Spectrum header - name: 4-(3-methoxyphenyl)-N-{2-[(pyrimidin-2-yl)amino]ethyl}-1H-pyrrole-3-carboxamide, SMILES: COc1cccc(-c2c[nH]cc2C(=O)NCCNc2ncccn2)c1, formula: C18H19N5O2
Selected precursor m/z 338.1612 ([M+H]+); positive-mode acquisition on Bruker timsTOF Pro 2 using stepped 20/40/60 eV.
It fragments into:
# intense
200.0713
# moderate
122.0717; 129.0577; 139.0984; 145.0650; 157.0526; 172.0762; 185.0476; 338.1619
# faint
102.0467; 115.0545; 142.0655; 243.1130
